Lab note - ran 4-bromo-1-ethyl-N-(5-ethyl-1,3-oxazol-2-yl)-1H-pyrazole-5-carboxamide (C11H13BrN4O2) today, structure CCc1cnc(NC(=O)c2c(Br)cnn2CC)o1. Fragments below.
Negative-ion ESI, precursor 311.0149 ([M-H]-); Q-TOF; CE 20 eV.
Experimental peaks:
# mass/charge|Intensity [%]|Annotation
78.9182|8|Br-
144.9404|65|C3H2BrN2-
145.9616|13|
172.9720|100|C5H6BrN2-
311.0144|99|C11H12BrN4O2-
CCS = 175.5
